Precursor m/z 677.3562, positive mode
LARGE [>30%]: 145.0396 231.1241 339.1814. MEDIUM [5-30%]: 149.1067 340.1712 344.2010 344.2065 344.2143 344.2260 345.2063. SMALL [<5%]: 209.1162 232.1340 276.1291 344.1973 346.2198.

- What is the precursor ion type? [2M+H]+
- Neutral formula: C19H22N4O2
- Fragmentation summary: 339.1814 C19H23N4O2+, 231.1241 C12H15N4O+, 149.1067 C9H13N2+, 145.0396 C8H5N2O+
- What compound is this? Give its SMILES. O=C(CC1C=CCC1)N1CCN(C(=O)c2ccc3[nH]cnc3c2)CC1
- Instrument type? Bruker timsTOF Pro 2
- Energy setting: 40 eV
- CCS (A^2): 260.8
